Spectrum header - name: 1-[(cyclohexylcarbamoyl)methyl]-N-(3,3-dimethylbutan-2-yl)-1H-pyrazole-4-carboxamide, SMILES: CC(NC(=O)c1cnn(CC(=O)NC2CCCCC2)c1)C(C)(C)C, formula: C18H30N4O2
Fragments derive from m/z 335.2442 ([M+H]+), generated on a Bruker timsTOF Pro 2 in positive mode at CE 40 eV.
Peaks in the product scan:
169.073[100%]
124.052[97%]
152.046[21%]
112.051[10%]
83.086[8%]
151.062[7%]
